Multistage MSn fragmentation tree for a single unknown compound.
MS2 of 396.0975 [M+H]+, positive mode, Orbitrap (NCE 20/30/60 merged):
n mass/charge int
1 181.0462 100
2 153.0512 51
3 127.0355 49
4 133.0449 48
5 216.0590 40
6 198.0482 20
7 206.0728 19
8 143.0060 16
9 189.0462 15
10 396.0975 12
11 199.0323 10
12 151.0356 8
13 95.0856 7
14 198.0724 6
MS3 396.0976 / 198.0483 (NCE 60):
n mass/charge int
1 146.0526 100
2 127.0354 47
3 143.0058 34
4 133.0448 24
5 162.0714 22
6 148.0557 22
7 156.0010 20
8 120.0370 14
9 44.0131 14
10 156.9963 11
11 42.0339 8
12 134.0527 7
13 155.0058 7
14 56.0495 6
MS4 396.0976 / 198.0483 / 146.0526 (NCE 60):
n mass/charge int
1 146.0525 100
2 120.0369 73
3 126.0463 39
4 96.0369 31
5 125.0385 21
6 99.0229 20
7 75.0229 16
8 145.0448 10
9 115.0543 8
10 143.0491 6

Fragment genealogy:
C20H18ClF3NO2+, minus C10H8F2O2 gives C10H10ClFN+, minus ClH3N gives C10H7F+
Q: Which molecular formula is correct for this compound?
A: C20H17ClF3NO2
Q: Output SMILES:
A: C1(NC(=O)C2CC2c2c(F)cccc2F)CCOC1c1ccc(Cl)c(F)c1
